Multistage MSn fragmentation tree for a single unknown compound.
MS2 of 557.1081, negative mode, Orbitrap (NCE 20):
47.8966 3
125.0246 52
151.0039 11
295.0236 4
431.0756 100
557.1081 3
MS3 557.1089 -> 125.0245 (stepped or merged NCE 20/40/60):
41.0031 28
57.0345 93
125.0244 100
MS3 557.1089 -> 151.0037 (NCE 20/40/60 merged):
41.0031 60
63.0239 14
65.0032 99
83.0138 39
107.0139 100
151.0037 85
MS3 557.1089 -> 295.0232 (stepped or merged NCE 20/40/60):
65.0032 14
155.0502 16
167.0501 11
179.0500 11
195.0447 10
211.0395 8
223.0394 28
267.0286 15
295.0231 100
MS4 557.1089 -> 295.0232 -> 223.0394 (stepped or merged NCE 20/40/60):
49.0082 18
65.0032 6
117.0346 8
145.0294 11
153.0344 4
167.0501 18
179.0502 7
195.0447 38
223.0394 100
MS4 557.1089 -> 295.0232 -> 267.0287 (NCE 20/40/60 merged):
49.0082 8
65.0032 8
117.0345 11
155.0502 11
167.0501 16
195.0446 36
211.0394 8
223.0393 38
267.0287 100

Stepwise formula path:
C30H21O11- -(C24H16O8)-> C6H5O3-
C30H21O11- -(C23H18O7)-> C7H3O4-
C30H21O11- -(C14H14O5)-> C16H7O6- -(C2O3)-> C14H7O3-
C30H21O11- -(C14H14O5)-> C16H7O6- -(CO)-> C15H7O5-
Adduct: [M-H]-
Formula: C30H22O11
Smiles: O=C1CC(c2ccc(O)cc2)Oc2c1c(O)cc(O)c2C1C(=O)c2c(O)cc(O)cc2OC1c1ccc(O)c(O)c1
